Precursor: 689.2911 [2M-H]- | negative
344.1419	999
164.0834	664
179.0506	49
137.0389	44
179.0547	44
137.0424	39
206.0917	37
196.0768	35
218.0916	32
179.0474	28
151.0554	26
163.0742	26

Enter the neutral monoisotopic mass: 345.1489. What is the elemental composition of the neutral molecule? C18H20FN3O3. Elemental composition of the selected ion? C36H39F2N6O6-. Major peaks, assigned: 344.1419 C18H19FN3O3-, 206.0917 C10H12N3O2-, 164.0834 C8H10N3O-. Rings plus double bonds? 10. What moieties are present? amide; phenol; benzene ring; aryl fluoride. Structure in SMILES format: Cn1nc2c(cc1=O)CN(C(=O)CCCc1ccc(O)c(F)c1)CC2. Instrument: Bruker timsTOF Pro 2. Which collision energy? 60 eV. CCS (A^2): 250.1.
